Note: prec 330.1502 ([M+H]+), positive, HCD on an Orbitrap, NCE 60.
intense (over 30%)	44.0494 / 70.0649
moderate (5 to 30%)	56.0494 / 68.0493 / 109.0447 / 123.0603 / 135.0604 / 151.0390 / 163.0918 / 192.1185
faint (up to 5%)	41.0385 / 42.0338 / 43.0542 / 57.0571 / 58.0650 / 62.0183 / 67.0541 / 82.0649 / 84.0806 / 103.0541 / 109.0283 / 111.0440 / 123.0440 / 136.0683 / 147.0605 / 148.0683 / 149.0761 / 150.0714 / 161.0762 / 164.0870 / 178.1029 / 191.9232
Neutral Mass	329.1427
Fragments	192.1185 C12H15FN+, 151.0390 C8H7O3+, 135.0604 C9H8F+, 123.0603 C8H8F+, 109.0447 C7H6F+, 70.0649 C4H8N+, 56.0494 C3H6N+, 44.0494 C2H6N+
Formula	C19H20FNO3
Rdbe	10
Class	Organoheterocyclic compounds > Piperidines > Phenylpiperidines
Smiles	O1COc2cc(OCC3CNCCC3c3ccc(F)cc3)ccc21
Name	paroxetine
